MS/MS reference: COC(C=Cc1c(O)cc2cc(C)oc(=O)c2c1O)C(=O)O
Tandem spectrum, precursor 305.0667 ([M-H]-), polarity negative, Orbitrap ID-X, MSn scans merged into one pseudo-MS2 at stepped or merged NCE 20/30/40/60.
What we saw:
41.003 5
65.003 3
81.034 4
117.035 2
130.042 2
131.050 2
158.037 4
159.045 9
173.060 3
185.024 2
186.032 4
187.040 9
201.055 22
217.050 7
229.050 100
231.065 8
261.075 15
273.039 3
